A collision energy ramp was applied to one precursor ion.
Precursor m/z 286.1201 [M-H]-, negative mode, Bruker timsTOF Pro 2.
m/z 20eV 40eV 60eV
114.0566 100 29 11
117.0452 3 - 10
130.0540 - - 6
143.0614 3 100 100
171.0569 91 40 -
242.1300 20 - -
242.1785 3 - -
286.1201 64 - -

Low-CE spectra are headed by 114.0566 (C5H8NO2-); high-CE spectra are headed by 143.0614 (C9H7N2-).
fragments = 242.1300 C14H16N3O-, 171.0569 C10H7N2O-, 143.0614 C9H7N2-, 114.0566 C5H8NO2-
formula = C15H17N3O3
smiles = O=C(O)C1CCCN1C(=O)CCc1nc2ccccc2[nH]1
